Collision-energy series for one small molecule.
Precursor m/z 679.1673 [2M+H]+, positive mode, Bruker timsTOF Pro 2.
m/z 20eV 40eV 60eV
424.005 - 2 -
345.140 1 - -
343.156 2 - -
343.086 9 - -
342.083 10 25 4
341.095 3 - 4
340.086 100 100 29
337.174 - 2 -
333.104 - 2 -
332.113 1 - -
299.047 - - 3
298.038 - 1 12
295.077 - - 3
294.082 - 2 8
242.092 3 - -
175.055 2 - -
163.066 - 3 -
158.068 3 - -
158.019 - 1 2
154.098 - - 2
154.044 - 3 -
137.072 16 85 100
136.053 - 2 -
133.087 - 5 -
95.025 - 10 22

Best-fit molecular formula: C15H15ClFN3O3. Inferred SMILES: CCCn1cc(C(=O)NC(C(=O)O)c2ccc(Cl)c(F)c2)cn1.
